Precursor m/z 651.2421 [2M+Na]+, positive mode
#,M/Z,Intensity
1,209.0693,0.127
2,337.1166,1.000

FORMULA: C17H18N2O4
FRAGMENTS: 337.1166 C17H18N2NaO4+, 209.0693 C11H10N2NaO+
GROUPS: carboxylic acid; amide; benzene ring; pyridine
SMILES: CC(C)(CC(=O)Nc1cccc(Oc2ccccn2)c1)C(=O)O
INSTRUMENT: Bruker timsTOF Pro 2
COLLISION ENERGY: 20/40/60 eV combined
CCS: 230.1
